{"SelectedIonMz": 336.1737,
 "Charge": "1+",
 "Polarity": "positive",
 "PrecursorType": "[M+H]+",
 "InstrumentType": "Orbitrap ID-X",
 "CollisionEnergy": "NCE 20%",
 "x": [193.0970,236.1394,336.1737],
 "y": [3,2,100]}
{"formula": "C17H25N3O2S", "smiles": "Cn1cccc(C(=O)N2CCCN(C3CCSCC3)CC2)c1=O"}
